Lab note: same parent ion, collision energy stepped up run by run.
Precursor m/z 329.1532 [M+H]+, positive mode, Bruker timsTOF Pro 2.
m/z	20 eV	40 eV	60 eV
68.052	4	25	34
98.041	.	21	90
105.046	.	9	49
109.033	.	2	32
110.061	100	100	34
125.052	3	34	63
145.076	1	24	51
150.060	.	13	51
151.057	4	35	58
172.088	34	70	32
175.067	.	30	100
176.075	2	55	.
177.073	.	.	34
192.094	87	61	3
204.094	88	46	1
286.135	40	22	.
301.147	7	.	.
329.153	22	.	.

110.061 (C6H8NO+) is most intense at low collision energy but is overtaken by 175.067 (C10H8FN2+) at high collision energy.
- For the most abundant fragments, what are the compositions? 176.075 C10H9FN2+; 175.067 C10H8FN2+; 110.061 C6H8NO+; 109.033 C6H4FN+; 68.052 C4H6N+
- Which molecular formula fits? C16H17FN6O
- Structure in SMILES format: n1nc(C2CC2)n(-c2cc(NCc3c(C)noc3C)ccc2F)n1
- Which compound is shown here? 3-(5-cyclopropyl-1H-1,2,3,4-tetrazol-1-yl)-N-[(3,5-dimethyl-1,2-oxazol-4-yl)methyl]-4-fluoroaniline
